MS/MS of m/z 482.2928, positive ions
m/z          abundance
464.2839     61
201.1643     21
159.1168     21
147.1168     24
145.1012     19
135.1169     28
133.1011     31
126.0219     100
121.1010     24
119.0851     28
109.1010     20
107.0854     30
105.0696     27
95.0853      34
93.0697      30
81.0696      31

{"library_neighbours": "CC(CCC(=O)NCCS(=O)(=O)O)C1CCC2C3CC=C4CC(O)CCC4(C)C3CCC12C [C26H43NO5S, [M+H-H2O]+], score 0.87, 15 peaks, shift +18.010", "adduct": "[M+H-H2O]+", "neutral_mass": "499.2968", "formula": "C26H45NO6S", "smiles": "C1(O)CCC2(C)C(C1)CC(O)C1C2CCC2(C)C(C(C)CCC(=O)NCCS(=O)(=O)O)CCC12", "main_family": "Hominidae", "instrument": "Orbitrap ID-X, MSn scans merged into one pseudo-MS2", "collision_energy": "merged NCE 15/20/40/60"}
